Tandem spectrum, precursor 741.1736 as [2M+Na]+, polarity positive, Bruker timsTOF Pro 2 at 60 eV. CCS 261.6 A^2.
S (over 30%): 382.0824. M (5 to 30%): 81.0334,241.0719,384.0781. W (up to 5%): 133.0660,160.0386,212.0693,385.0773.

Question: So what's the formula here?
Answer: C19H18ClNO4
Question: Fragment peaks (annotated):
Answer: 81.0334 C5H5O+
Question: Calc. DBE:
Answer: 11
Question: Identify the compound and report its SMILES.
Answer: Cc1cc(OCC(=O)N(Cc2ccco2)Cc2ccco2)ccc1Cl
